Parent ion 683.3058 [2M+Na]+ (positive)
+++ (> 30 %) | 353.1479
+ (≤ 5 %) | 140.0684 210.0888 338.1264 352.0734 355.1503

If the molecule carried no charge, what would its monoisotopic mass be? 330.1580
Suggest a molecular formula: C18H22N2O4
What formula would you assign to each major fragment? 353.1479 C18H22N2NaO4+
Double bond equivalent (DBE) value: 9
What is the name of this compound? 1-[(1,3-dioxan-2-yl)methyl]-3-[(2-methoxynaphthalen-1-yl)methyl]urea
Assigned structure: O1CCCOC1CNC(=O)NCc1c(OC)ccc2ccccc12
Instrument: Bruker timsTOF Pro 2
Which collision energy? 60 eV
CCS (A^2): 246.5
